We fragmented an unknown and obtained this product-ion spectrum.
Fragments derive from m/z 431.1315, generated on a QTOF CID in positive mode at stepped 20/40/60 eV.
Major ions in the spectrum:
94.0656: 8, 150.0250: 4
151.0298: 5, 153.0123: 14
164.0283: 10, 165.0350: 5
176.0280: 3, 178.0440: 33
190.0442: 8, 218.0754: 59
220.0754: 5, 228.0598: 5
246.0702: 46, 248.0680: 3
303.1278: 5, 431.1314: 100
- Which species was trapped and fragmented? [M+H]+
- Dominant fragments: 246.0702 C12H12N3OS+, 218.0754 C11H12N3S+, 178.0440 C8H8N3S+, 164.0283 C7H6N3S+, 94.0656 C6H8N+
- What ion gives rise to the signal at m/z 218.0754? C11H12N3S+
- Assign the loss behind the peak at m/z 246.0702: C9H12ClNO
- Top-ranked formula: C21H23ClN4O2S
- rdbe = 12
- Structural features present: amide, aniline nitrogen, benzene ring, piperidine, thiophene, pyrimidine, aryl chloride
- What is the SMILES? CC(CNC(=O)C1CCCN(c2ncnc3sccc23)C1)Oc1ccc(Cl)cc1
